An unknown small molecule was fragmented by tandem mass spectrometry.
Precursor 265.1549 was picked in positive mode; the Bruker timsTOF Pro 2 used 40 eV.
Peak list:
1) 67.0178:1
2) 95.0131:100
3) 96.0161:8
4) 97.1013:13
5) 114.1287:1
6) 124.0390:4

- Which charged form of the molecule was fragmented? [M+H]+
- Neutral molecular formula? C14H20N2O3
- Annotation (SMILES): CC1CCCCC1NC(=O)CNC(=O)c1ccoc1
